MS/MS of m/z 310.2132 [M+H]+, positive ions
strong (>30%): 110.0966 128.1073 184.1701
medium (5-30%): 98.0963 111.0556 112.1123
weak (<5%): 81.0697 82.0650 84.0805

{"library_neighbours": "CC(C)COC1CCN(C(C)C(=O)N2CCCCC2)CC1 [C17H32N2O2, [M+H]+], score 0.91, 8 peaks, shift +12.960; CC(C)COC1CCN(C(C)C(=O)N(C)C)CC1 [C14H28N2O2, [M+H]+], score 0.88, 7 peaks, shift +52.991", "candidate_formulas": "C16H27N3O3 (+2.2 ppm), C10H28N7O2P (+5.5 ppm), C14H24FN7 (-5.8 ppm); 14 CHNOPSFCl formulas within 10 ppm", "formula": "C16H27N3O3", "diagnostic_ions": "84.0805 = tetrahydropyridinium (piperidine type)", "smiles": "Cc1cc(NC(=O)C(C)N2CCC(OCC(C)C)CC2)no1", "instrument": "Bruker timsTOF Pro 2", "collision_energy": "40 eV", "ccs": "177.7"}
